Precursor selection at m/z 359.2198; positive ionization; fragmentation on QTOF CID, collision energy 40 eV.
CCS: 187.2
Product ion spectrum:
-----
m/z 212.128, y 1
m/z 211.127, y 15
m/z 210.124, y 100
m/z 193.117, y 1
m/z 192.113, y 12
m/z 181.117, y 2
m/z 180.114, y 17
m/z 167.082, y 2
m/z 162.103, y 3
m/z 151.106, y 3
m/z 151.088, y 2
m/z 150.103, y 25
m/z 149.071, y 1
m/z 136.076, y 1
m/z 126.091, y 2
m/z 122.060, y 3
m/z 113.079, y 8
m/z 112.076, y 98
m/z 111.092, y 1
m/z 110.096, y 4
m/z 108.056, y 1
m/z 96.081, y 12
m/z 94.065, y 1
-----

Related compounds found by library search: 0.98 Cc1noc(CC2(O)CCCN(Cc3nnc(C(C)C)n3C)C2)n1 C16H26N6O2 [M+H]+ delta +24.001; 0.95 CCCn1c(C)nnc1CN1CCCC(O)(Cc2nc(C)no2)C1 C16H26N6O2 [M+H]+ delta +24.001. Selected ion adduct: [M+H]+. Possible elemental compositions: C17H30F4O3 (-1.6 ppm), C18H26N6O2 (+2.2 ppm), C13H27ClN10 (+4.6 ppm), C19H35O2PS (+8.3 ppm); 40 CHNOPSFCl formulas within 10 ppm. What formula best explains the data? C18H26N6O2. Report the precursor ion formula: C18H27N6O2+. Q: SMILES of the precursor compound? Cc1noc(CC2(O)CCCN(Cc3nnc(C4CC4)n3C3CC3)C2)n1.
